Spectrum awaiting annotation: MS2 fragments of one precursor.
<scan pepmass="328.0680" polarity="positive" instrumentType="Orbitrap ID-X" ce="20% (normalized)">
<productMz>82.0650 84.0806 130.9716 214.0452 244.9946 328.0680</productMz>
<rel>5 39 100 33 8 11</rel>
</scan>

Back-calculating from [M+H]+, 328.0680 - 1.0073 yields a neutral mass of 327.0607 Da.
Mass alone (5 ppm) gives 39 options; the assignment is C14H15ClFN3OS, error -0.4 ppm, RDBE 8.
Given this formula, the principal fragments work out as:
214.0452 C10H13ClNS+, loss of C4H3FN2O
130.9716 C5H4ClS+, loss of C9H12FN3O
84.0806 C5H10N+, loss of C9H6ClFN2OS; tetrahydropyridinium (piperidine type)
82.0650 C5H8N+, loss of C9H8ClFN2OS
Parts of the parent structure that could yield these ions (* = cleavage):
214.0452 *C1CCN(Cc2ccc(Cl)s2)CC1
130.9716 *Cc1ccc(Cl)s1
84.0806 *C1CCN(*)CC1
82.0650 *C1CCN(*)CC1
Record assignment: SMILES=C1(Oc2ncc(F)cn2)CCN(Cc2ccc(Cl)s2)CC1; formula=C14H15ClFN3OS
